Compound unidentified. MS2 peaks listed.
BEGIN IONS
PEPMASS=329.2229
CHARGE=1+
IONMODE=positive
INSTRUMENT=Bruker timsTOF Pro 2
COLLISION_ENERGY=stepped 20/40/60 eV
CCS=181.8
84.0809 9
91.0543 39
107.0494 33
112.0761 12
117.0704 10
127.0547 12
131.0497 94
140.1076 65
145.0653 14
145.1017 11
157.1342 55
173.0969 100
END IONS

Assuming [M+H]+, what neutral mass results? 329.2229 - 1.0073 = 328.2156 Da.
19 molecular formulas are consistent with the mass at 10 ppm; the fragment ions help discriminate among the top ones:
C11H30FN6O2P +1.3 ppm, 60%
C20H28N2O2 +1.7 ppm, 100%
C17H29FN2O3 -1.8 ppm, 47%
C15H29ClN6 +4.3 ppm, 56%
C13H25FN8O +6.4 ppm, 51%
In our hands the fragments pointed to C20H28N2O2: +1.7 ppm, RDBE 8.
Which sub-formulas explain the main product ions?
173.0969 C12H13O+, loss of C8H16N2O
157.1342 C8H17N2O+, loss of C12H12O
145.0653 C10H9O+, loss of C10H20N2O
140.1076 C8H14NO+, loss of C12H15NO
131.0497 C9H7O+, loss of C11H22N2O
127.0547 C10H7+, loss of C10H22N2O2
112.0761 C6H10NO+, loss of C14H19NO
107.0494 C7H7O+, loss of C13H22N2O
91.0543 C7H7+, loss of C13H22N2O2; benzyl/tropylium
Here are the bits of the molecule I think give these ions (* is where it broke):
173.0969 *C1CC2(CCC2)Oc2ccccc21
157.1342 *NCCCN1CCCCC1=O
145.0653 *c1ccccc1OC1(*)CCC1
140.1076 *CCCN1CCCCC1=O
Structure: O=C1CCCCN1CCCNC1CC2(CCC2)Oc2ccccc21 (C20H28N2O2).
